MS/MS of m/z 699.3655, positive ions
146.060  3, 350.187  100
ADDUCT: [2M+H]+
NEUTRAL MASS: 349.1790
FORMULA: C21H23N3O2
PRECURSOR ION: C42H47N6O4+
FRAGMENTS: 350.187 C21H24N3O2+; 146.060 C9H8NO+
SMILES: COc1ccc(CNC2CCN(C(=O)Cc3ccccc3)C2)cc1C#N
INSTRUMENT: Bruker timsTOF Pro 2
COLLISION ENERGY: 20 eV
CCS: 249.1
